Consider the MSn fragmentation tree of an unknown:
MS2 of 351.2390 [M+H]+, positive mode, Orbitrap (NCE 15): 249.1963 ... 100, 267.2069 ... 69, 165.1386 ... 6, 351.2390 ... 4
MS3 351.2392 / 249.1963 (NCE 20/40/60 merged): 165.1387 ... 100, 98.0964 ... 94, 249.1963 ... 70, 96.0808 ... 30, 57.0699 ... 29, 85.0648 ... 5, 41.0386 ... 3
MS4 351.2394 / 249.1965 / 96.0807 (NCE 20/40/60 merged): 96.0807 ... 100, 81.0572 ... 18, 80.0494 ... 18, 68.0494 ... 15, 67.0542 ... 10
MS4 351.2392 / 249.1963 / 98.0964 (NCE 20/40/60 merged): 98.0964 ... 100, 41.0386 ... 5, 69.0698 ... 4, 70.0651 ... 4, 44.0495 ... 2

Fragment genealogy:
C18H31N4O3+, minus C3H6N2O2 gives C15H25N2O+, minus C9H15NO gives C6H10N+
C18H31N4O3+, minus C3H6N2O2 gives C15H25N2O+, minus C9H13NO gives C6H12N+
formula	C18H30N4O3
smiles	Cc1noc(C2CC(O)CN2CC2CCN(C(=O)CC(C)C)CC2)n1
